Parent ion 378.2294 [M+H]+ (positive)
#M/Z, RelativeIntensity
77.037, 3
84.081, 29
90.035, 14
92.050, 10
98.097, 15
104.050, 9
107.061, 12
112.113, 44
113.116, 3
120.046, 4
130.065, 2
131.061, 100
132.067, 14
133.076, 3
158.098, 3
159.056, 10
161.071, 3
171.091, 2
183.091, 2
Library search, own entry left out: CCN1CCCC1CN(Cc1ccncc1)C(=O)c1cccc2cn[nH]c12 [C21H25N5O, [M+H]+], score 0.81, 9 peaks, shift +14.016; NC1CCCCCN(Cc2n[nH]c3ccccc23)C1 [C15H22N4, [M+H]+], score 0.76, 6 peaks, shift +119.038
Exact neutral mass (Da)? 377.2216
Formula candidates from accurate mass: C22H27N5O (+1.5 ppm), C11H30ClF2N9O (-2.3 ppm), C11H29F2N7O5 (+6.1 ppm), C14H28FN7O4 (+9.1 ppm); 32 CHNOPSFCl formulas within 10 ppm
Anyone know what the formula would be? C22H27N5O
Fragmentation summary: 131.061 C8H7N2+, 112.113 C7H14N+, 98.097 C6H12N+, 90.035 C6H4N+, 84.081 C5H10N+
Structure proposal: CCN1CCCC1CN(Cc1ccncc1)C(=O)c1ccc2cnc(C)n2c1
Instrument: Bruker timsTOF Pro 2
Which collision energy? 60 eV
Collision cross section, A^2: 196.5
